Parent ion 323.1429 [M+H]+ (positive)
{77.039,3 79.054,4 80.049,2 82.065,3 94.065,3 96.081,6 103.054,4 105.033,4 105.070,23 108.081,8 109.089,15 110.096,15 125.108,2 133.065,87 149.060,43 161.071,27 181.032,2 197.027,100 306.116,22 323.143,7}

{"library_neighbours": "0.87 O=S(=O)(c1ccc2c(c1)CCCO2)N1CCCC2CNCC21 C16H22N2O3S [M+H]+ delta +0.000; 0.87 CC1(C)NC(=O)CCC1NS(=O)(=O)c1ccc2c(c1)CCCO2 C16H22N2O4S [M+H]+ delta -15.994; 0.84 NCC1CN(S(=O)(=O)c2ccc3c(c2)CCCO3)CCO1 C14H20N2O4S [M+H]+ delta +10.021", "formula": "C16H22N2O3S", "smiles": "O1CCCc2cc(S(=O)(=O)N3CCCC34CCNC4)ccc21", "name": "1-(3,4-dihydro-2H-1-benzopyran-6-sulfonyl)-1,7-diazaspiro[4.4]nonane", "instrument": "Bruker timsTOF Pro 2", "collision_energy": "40 eV", "ccs": "177.1"}
